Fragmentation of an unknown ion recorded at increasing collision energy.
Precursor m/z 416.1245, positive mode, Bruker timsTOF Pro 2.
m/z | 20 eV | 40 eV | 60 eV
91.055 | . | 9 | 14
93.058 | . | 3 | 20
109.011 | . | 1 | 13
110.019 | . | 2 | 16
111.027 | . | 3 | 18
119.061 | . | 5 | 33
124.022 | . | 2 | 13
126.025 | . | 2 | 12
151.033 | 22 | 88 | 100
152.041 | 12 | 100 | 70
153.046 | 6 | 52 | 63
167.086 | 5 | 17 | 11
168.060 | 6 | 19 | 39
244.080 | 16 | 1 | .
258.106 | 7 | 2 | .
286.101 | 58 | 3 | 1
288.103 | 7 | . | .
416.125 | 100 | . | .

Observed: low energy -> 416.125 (C21H20F2N3O2S+) base peak; high energy -> 151.033 (C7H7N2S+) base peak.
- Ion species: [M+H]+
- Annotate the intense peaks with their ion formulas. 286.101 C15H16N3OS+, 152.041 C7H8N2S+, 151.033 C7H7N2S+, 126.025 C5H6N2S+, 124.022 C6H6NS+, 109.011 C6H5S+, 91.055 C7H7+
- Give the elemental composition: C21H19F2N3O2S
- Please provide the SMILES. Nc1nc2c(s1)CC(NC(=O)C(Oc1ccc(F)c(F)c1)c1ccccc1)CC2
